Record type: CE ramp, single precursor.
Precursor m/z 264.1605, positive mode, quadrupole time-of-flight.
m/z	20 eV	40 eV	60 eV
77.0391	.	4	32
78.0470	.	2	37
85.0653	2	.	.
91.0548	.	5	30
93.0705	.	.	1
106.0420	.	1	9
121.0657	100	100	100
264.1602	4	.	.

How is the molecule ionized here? [M+H]+. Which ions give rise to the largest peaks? 121.0657 C8H9O+; 91.0548 C7H7+; 78.0470 C6H6+; 77.0391 C6H5+. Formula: C15H21NO3. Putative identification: (2S,3R)-N-[(4-methoxyphenyl)methyl]-N,3-dimethyloxolane-2-carboxamide. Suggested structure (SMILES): CN(Cc1ccc(OC)cc1)C(=O)C1OCCC1C.
